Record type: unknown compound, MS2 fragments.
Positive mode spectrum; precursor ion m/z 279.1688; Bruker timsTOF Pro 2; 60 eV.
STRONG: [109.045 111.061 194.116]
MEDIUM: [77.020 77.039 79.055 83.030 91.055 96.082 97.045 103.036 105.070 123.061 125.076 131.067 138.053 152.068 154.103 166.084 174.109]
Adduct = [M+H]+
Formula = C13H21F3N2O
Smiles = CC1(C)CN(CC(=O)NC2CC2)CCC1C(F)(F)F
